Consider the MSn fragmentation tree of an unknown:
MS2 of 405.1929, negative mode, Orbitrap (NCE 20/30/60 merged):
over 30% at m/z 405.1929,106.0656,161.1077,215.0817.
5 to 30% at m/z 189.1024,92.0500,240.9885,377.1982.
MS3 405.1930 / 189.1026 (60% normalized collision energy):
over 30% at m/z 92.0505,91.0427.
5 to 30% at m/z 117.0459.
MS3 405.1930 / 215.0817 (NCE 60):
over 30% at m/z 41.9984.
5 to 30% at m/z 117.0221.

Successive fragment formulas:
C23H25N4O3-, minus C12H12N2O2 gives C11H13N2O-
C23H25N4O3-, minus C11H14N2O gives C12H11N2O2-
How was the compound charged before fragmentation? [M-H]-. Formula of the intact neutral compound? C23H26N4O3. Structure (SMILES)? O=C(Nc1ccc(C(=O)N2CCCC2)cc1)C(=O)N1CCN(c2ccccc2)CC1.
